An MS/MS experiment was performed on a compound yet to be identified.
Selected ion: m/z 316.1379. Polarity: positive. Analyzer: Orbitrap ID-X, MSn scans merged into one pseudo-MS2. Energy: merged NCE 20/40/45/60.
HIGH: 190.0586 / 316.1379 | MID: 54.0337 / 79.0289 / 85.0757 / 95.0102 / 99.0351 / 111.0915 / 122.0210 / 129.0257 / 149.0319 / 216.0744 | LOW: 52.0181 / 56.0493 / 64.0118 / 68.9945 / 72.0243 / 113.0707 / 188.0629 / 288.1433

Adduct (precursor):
[M+H]+
Monoisotopic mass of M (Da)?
315.1307
Identify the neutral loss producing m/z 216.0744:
C4H8N2O
Give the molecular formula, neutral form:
C13H16F3N5O
Functional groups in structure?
lactam; tertiary amine; piperazine; pyrimidine; trifluoromethyl
Translate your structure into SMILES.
Cc1nc(N2CC(N3CCNC(=O)C3)C2)cc(C(F)(F)F)n1
